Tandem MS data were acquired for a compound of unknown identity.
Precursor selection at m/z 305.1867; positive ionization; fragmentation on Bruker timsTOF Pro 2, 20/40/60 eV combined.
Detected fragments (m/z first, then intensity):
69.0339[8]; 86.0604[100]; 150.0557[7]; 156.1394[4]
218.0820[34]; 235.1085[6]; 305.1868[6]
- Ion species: [M+H]+
- Best-fit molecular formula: C17H24N2O3
- Annotated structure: CCC(C)(C)NC(=O)CCCOc1ccc(C#N)cc1OC
